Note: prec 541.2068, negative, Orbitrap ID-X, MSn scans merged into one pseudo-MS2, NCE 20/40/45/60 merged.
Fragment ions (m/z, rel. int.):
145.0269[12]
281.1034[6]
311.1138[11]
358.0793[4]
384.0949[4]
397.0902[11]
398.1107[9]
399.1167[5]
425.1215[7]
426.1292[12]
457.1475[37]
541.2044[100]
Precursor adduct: [M-H]-
Monoisotopic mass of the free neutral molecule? 542.2141
Give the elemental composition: C28H29F3N4O4
Report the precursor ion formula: C28H28F3N4O4-
Q: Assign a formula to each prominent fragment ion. 311.1138 C16H15N4O3-; 281.1034 C15H13N4O2-; 145.0269 C7H4F3-
Annotated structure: Cc1ncc(NC(=O)c2cccc(C(F)(F)F)c2)cc1-c1cnc(OC2CCOCC2)c(N2CCOCC2)c1
